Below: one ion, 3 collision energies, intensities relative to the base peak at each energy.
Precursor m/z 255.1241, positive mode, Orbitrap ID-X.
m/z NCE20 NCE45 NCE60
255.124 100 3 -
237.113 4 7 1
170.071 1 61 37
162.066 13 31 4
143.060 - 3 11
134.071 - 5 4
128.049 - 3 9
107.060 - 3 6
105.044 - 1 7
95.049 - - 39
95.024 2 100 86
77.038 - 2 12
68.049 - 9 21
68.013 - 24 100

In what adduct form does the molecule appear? [M+H]+. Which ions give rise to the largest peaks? 170.071 C10H8N3+, 162.066 C8H8N3O+, 77.038 C6H5+. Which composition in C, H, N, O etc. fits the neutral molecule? C14H14N4O. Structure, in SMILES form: c1ccccc1NC(=O)c1cnc(C2CC2)nc1N.
